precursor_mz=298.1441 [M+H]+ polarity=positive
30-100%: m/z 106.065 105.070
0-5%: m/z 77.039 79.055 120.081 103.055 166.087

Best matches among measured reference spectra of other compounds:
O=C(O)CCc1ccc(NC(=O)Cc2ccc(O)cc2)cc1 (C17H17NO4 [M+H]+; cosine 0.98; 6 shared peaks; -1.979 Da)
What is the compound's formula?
C18H19NO3
Formula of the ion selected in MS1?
C18H20NO3+
Fingerprint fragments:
77.039 = phenyl
Can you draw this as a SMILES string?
Cc1ccc(CC(=O)Nc2ccc(CCC(=O)O)cc2)cc1
Which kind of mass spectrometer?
Bruker timsTOF Pro 2
Which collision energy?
40 eV
Collision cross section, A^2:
176.7
